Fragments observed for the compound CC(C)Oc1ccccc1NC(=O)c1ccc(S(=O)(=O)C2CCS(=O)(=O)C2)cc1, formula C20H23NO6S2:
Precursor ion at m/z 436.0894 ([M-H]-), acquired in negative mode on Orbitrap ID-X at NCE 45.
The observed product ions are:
63.9617/17; 90.9851/13; 93.0337/15; 119.0163/11; 134.0238/100; 139.9928/20; 141.0006/15; 182.9780/26; 210.0547/20; 212.0705/11; 228.0653/13; 274.0167/99
